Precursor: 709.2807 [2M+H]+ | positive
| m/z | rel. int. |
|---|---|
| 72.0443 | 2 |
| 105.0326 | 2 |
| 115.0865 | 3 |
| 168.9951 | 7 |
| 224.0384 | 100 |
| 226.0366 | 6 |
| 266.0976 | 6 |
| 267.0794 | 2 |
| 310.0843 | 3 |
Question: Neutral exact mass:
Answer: 354.1362
Question: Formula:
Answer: C15H22N4O4S
Question: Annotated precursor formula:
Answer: C30H45N8O8S2+
Question: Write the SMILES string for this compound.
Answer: CN(C)C(=O)NCCNC(=O)c1cccc(S(=O)(=O)NCC=C)c1
Question: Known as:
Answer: N-{2-[(dimethylcarbamoyl)amino]ethyl}-3-[(prop-2-en-1-yl)sulfamoyl]benzamide
Question: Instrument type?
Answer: Bruker timsTOF Pro 2
Question: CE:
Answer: 60 eV
Question: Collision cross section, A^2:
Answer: 250.2
